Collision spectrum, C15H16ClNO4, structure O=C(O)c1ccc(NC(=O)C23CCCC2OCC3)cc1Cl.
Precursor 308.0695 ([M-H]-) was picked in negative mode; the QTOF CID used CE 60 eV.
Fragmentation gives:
S, above 30% of base peak: [90.0354, 126.0109, 178.0876]
M, 5-30%: [117.0219, 134.0238, 228.1041]
W, below 5%: [89.0262, 105.0213, 107.0514, 118.0311, 170.0002, 172.0771, 264.0781]
